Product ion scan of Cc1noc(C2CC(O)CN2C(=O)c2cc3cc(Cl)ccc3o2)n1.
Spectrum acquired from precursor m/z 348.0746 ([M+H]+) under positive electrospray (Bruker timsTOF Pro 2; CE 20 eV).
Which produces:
178.990 33
196.072 7
264.043 100
348.076 29
Ion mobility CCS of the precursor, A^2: 180.8
